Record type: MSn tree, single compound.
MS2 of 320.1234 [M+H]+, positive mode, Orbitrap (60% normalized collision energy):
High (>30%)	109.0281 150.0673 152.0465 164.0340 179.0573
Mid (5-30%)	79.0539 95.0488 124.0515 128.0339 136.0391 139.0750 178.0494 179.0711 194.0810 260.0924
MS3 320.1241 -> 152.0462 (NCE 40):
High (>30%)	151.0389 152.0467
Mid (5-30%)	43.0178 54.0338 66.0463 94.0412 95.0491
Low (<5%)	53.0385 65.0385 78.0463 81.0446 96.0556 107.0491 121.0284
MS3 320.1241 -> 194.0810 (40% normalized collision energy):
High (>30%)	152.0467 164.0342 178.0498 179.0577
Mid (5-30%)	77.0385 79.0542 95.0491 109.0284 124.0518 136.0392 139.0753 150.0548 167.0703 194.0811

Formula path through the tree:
C15H18N3O5+ -(C9H12O3)-> C6H6N3O2+
C15H18N3O5+ -(C5H6N2O2)-> C10H12NO3+
- Formula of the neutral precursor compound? C15H17N3O5
- Assigned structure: O=C(NN=Cc1cc(OC)c(OC)cc1OC)c1cc(C)on1
